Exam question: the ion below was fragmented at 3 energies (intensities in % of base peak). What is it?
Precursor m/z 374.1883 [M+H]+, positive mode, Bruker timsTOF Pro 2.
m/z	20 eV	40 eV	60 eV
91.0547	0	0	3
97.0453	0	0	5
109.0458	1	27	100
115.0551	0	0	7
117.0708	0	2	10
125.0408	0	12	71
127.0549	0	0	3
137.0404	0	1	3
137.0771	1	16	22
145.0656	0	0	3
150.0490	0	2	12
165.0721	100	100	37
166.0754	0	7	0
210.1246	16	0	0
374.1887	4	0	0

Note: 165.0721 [C10H10FO+] is the top peak at low CE, replaced by 109.0458 [C7H6F+] once the energy is high.
Formula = C20H24FN3O3
Smiles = O=C(CCc1nc(C2CCCC2)no1)NC1CCCOc2cc(F)ccc21
